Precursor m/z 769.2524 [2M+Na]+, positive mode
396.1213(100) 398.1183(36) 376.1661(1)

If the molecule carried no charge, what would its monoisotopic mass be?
373.1306
Predicted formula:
C18H20ClN5O2
Instrument:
Bruker timsTOF Pro 2
CE:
stepped 20/40/60 eV
Collision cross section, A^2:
261.5
